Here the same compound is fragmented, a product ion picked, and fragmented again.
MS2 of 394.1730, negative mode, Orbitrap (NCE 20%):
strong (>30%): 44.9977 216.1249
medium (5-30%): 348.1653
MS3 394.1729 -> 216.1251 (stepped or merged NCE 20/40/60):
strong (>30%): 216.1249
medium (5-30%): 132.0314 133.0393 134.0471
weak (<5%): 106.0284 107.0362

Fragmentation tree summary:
C17H24N5O6- -(C6H10O6)-> C11H14N5-
adduct	[M+HCOO]-
formula	C16H23N5O4
smiles	OCC1OC(n2cnc3c(NC4CCCCC4)ncnc32)C(O)C1O
name	N6-Cyclohexyladenosine
